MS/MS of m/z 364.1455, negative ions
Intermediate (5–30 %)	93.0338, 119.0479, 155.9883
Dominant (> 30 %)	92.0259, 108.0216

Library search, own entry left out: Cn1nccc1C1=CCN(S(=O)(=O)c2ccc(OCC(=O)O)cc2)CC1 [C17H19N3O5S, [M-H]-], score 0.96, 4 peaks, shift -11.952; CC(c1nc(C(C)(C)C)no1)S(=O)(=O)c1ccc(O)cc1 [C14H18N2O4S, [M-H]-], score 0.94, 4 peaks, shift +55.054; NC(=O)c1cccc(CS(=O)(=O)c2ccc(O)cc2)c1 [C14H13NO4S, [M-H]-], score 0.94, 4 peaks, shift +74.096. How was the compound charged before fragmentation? [M-H]-. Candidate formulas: C16H23N5O3S (+1.7 ppm), C13H27ClF3N3OS (+3.4 ppm), C16H26ClF2N3S (+6.5 ppm); 70 CHNOPSFCl formulas within 10 ppm. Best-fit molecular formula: C16H23N5O3S. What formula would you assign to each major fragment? 93.0338 C6H5O-; 92.0259 C4H2N3-. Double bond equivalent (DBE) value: 8. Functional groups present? primary amine, sulfonamide, benzene ring. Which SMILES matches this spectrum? Cn1ncnc1COc1ccc(S(=O)(=O)NC2CCCC2CN)cc1. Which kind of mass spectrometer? Bruker timsTOF Pro 2. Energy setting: 60 eV. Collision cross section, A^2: 192.8.
